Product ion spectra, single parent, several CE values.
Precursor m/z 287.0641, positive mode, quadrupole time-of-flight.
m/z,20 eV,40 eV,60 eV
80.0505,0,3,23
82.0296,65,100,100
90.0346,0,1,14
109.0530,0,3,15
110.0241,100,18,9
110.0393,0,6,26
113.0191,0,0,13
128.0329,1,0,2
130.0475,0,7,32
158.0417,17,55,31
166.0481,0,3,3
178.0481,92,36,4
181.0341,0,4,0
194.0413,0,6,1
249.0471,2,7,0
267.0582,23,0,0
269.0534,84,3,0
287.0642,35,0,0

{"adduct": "[M+H]+", "fragments": "269.0534 C12H8F3N2O2+; 267.0582 C12H9F2N2O3+; 178.0481 C7H7F3NO+; 158.0417 C7H6F2NO+; 113.0191 C6H3F2+; 110.0241 C5H4NO2+", "formula": "C12H9F3N2O3", "smiles": "c1(NC(=O)Cc2ccon2)ccc(O)c(C(F)(F)F)c1"}
